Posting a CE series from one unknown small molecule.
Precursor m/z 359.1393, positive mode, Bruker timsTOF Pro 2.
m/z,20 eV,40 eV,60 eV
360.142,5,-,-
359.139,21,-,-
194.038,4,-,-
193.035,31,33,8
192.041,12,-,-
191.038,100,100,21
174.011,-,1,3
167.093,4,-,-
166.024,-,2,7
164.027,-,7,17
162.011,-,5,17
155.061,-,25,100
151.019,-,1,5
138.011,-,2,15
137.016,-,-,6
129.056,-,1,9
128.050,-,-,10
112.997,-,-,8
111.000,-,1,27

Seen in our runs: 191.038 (C10H8ClN2+) tops the low-energy scan, 155.061 (C10H7N2+) tops the high-energy scan.
Note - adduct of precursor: [M+H]+. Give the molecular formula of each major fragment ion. 191.038 C10H8ClN2+, 162.011 C9H5ClN+, 155.061 C10H7N2+, 128.050 C9H6N+, 111.000 C6H4Cl+. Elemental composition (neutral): C17H19ClN6O. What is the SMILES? COC1CN(Cc2cnn(-c3ccc(Cl)cc3)c2)CC1c1c[nH]nn1.
